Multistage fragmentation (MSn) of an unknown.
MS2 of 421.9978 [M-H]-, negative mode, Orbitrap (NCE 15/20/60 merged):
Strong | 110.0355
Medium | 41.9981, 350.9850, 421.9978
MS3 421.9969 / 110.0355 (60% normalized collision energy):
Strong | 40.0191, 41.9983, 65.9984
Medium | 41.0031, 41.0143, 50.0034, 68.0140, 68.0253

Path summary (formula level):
C17H11Cl3N5O2-, minus C13H7Cl3N2O gives C4H4N3O-
1. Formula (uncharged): C17H12Cl3N5O2
2. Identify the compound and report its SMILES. NC(=O)c1nnn(Cc2cc(Cl)c(C(=O)c3ccc(Cl)cc3)c(Cl)c2)c1N
3. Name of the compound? Carboxyamidotriazole
